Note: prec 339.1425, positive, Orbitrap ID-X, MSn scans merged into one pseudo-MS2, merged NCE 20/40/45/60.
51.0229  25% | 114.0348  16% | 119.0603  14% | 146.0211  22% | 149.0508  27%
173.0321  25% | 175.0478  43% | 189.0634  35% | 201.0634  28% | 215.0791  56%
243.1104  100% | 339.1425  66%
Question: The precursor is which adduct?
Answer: [M+H]+
Question: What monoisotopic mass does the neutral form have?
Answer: 338.1354
Question: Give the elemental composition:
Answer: C16H17F3N4O
Question: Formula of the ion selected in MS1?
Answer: C16H18F3N4O+
Question: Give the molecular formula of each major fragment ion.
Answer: 243.1104 C12H14F3N2+; 215.0791 C10H10F3N2+; 175.0478 C7H6F3N2+
Question: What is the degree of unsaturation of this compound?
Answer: 9
Question: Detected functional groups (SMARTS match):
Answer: pyridine; piperidine; trifluoromethyl
Question: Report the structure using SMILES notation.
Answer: FC(F)(F)c1cc(N2CCC(COc3cnccn3)CC2)ccn1
